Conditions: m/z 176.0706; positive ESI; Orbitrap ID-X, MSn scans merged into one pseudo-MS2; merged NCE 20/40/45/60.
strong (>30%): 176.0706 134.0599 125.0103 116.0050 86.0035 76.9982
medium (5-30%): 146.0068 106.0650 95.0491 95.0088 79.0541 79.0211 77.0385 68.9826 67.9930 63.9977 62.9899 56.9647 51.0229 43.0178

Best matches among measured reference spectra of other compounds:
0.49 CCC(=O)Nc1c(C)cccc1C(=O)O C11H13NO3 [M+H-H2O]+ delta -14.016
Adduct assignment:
[M+H-H2O]+
Calc. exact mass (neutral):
193.0739
Possible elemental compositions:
C10H11NO3 (0.0 ppm), C8H13F2NS (+1.1 ppm), C5H12ClN5O (+4.4 ppm)
Which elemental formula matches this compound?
C10H11NO3
Determine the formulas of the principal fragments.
134.0599 C8H8NO+; 106.0650 C7H8N+; 95.0491 C6H7O+; 79.0541 C6H7+; 77.0385 C6H5+; 43.0178 C2H3O+
Which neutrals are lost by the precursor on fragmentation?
C2H2O (ketene) to 134.0599
Which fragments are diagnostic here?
77.0385 = phenyl
Library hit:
2-Acetamido-3-methylbenzoic acid
Enter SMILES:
CC(=O)Nc1c(C)cccc1C(=O)O
